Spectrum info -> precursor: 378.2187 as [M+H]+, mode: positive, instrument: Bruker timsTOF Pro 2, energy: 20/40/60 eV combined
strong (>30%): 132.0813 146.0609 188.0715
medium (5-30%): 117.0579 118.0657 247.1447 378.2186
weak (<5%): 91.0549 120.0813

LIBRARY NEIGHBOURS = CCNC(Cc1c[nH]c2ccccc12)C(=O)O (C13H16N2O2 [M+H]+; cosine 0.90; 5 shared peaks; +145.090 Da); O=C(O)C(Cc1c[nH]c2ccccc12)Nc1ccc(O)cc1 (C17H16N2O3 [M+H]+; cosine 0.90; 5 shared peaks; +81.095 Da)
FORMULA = C23H27N3O2
FRAGMENTS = 188.0715 C11H10NO2+, 146.0609 C9H8NO+, 132.0813 C9H10N+
DIAGNOSTIC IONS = 91.0549 = benzyl/tropylium
SMILES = CC(=O)N1CCc2cc(C(=O)N(C(C)C)C3CCCc4cccnc43)ccc21
